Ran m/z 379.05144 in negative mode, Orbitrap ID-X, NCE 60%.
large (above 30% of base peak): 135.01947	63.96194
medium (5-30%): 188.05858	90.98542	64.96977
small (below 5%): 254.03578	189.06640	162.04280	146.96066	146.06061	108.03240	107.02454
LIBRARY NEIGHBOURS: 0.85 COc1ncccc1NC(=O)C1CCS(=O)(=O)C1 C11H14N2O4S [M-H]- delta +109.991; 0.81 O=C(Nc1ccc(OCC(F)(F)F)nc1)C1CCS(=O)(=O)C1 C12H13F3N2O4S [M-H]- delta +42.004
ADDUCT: [M-H]-
CANDIDATE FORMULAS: C21H9ClN6 (+2.6 ppm), C17H17ClN2O4S (-2.7 ppm), C14H16F3N2O3PS (+4.2 ppm); 97 CHNOPSFCl formulas within 5 ppm
FORMULA: C17H17ClN2O4S
SMILES: C1CC(C(=O)Nc2ccc(=O)n(Cc3ccccc3Cl)c2)CS1(=O)=O
